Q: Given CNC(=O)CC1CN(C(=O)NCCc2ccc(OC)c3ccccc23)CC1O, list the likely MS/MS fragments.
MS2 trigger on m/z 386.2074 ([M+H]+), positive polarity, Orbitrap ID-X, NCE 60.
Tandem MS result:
mz,intensity,formula
58.0284,15,C2H4NO+
68.0491,100,C4H6N+
74.0598,20,C3H8NO+
82.0648,33,C5H8N+
98.0596,17,C5H8NO+
110.0596,44,C6H8NO+
128.0700,24,C6H10NO2+
185.0945,15,
